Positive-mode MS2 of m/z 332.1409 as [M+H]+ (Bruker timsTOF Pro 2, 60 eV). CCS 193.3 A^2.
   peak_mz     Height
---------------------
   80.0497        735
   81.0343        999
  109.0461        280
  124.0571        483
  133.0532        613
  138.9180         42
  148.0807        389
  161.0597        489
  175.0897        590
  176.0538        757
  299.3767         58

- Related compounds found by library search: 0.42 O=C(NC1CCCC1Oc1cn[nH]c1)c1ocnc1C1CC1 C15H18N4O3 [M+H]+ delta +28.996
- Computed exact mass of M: 331.1332
- Identify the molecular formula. C17H18FN3O3
- Identify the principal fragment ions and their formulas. 161.0597 C10H9O2+; 124.0571 C7H7FN+; 109.0461 C7H6F+; 80.0497 C5H6N+
- 2D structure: c1(F)ccccc1N1CCC(N(C)C(=O)c2ccc(CN)o2)C1=O
